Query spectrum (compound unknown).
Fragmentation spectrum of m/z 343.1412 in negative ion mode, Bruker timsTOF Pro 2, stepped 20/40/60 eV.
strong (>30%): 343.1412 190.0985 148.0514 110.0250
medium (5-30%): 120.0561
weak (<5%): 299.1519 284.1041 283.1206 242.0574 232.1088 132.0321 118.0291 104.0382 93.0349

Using [M-H]-, the arithmetic 343.1412 + 1.0073 gives 344.1485 Da for M.
A 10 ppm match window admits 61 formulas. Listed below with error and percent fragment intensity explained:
C17H20N4O4 +0.1 ppm, 100%
C10H20N10O2S -1.9 ppm, 100%
C12H21ClN8O2 +2.5 ppm, 100%
C11H21N8O3P +3.1 ppm, 100%
Coverage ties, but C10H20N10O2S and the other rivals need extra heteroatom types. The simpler C17H20N4O4 is right (+0.1 ppm; RDBE 10).
Explaining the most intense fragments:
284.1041 C15H14N3O3-, loss of C2H5NO
190.0985 C10H12N3O-, loss of C7H7NO3
148.0514 C7H6N3O-, loss of C10H13NO3
120.0561 C6H6N3-, loss of C11H13NO4
110.0250 C5H4NO2-, loss of C12H15N3O2
Structural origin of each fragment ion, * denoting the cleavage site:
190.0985 *Nc1cc(-c2ccco2)nn1C(C)C
148.0514 *Nc1cc(-c2ccco2)nn1*
120.0561 *Nc1cc(*)nn1C(C)C
110.0250 *C1CC(=O)NC(=O)C1
All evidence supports C17H20N4O4 with the connectivity CC(C)n1nc(-c2ccco2)cc1NC(=O)CC1CC(=O)NC(=O)C1.
